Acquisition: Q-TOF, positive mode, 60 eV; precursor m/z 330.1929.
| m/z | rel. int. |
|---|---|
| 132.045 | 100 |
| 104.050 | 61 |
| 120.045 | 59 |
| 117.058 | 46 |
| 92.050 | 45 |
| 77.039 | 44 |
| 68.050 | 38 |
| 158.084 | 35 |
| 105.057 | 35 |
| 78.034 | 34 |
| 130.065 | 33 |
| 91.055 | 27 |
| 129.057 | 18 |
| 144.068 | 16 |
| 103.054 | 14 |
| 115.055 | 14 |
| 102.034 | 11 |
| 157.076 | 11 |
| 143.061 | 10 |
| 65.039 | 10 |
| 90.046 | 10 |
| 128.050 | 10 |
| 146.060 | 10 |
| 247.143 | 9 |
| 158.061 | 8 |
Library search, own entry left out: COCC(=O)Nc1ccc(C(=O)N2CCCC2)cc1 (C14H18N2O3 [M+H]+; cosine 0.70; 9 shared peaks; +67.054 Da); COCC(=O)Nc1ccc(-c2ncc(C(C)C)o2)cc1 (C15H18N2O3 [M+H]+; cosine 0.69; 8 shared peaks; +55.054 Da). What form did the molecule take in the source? [M+H]+. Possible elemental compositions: C17H23N5O2 (+1.4 ppm), C12H26F3N5S (-1.5 ppm), C15H28N3O3P (-3.7 ppm), C14H29F2NO3S (+6.1 ppm); 26 CHNOPSFCl formulas within 10 ppm. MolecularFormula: C17H23N5O2. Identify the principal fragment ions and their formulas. 158.084 C10H10N2+, 132.045 C8H6NO+, 120.045 C7H6NO+, 117.058 C8H7N+, 104.050 C7H6N+, 92.050 C6H6N+, 77.039 C6H5+, 68.050 C4H6N+. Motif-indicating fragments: 77.039 = phenyl. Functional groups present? amide; aniline nitrogen; benzene ring; morpholine. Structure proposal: CC1CN(C(=O)c2ccc(NCc3cnnn3C)cc2)CC(C)O1.
